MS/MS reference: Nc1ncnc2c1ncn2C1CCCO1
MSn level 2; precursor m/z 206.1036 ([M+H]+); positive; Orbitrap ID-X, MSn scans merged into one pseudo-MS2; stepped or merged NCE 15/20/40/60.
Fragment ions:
55.029 (2), 65.013 (7), 67.029 (8), 71.049 (3, C4H7O+), 92.024 (15), 94.040 (6), 119.035 (24, C5H3N4+), 136.062 (100, C5H6N5+), 137.046 (10), 206.104 (2, C9H12N5O+)
